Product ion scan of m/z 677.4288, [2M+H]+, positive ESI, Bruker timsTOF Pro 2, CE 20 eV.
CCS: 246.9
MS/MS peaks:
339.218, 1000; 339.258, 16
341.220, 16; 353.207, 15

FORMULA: C20H26N4O
RDBE: 10
